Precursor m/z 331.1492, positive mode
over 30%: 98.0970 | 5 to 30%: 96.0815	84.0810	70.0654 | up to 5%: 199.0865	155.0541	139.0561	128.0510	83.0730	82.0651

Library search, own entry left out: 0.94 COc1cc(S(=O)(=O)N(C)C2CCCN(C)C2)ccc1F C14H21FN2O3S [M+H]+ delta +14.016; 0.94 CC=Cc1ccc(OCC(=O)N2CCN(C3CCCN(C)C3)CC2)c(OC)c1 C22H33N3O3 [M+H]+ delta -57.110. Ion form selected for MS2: [M+H]+. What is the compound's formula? C15H23FN2O3S. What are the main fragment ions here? 139.0561 C8H8FO+, 98.0970 C6H12N+, 96.0815 C6H10N+, 84.0810 C5H10N+, 70.0654 C4H8N+. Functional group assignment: methoxy; tertiary amine; sulfonamide; benzene ring; piperidine; aryl fluoride. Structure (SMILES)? COc1ccc(S(=O)(=O)N(C)C2CCCN(C)C2)c(C)c1F. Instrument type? Bruker timsTOF Pro 2. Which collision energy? 40 eV. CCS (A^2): 179.9.
